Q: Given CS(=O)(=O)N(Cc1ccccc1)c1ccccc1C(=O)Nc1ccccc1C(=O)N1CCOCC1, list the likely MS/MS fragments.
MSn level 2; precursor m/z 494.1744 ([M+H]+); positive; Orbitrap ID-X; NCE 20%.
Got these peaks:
m=88.075 h=65
m=91.054 h=742
m=305.140 h=41
m=328.121 h=224
m=407.106 h=1000
